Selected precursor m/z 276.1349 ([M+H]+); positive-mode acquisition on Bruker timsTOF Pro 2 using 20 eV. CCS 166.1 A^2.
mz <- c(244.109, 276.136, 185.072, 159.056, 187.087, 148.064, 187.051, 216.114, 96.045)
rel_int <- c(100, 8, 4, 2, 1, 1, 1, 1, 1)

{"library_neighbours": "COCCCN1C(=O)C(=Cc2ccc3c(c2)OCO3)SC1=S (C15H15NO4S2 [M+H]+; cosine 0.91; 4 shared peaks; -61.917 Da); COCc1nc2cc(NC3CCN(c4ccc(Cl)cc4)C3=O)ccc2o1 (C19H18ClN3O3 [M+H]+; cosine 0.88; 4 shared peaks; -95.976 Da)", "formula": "C14H17N3O3", "fragments": "244.109 C13H14N3O2+, 185.072 C11H9N2O+", "rdbe": "8", "smiles": "COCc1nc2cc(NC3CCN(C)C3=O)ccc2o1"}
